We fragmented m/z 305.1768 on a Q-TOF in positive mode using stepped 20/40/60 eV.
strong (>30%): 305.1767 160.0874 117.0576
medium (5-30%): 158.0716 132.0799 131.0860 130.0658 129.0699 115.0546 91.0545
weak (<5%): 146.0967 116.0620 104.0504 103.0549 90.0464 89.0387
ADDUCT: [M+H]+
FORMULA: C19H20N4
SMILES: c12ccccc1CCC(NCc1c[nH]nc1-c1cccnc1)C2
